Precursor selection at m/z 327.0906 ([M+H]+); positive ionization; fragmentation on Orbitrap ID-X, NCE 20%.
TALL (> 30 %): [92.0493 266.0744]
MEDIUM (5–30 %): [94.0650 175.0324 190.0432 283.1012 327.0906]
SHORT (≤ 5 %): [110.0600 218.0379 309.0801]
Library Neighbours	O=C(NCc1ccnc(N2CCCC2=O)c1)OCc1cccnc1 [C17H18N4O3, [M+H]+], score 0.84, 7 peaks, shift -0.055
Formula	C16H14N4O2S
Smiles	O=C(NCc1nccnc1-c1cccs1)OCc1cccnc1
